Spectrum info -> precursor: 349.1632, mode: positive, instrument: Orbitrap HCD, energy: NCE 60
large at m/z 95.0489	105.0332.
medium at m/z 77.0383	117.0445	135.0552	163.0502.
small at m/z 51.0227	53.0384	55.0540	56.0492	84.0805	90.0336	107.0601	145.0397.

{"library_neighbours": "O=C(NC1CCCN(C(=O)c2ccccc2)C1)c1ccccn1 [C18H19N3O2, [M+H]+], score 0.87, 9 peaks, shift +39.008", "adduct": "[M+Na]+", "formula": "C18H22N4O2"}
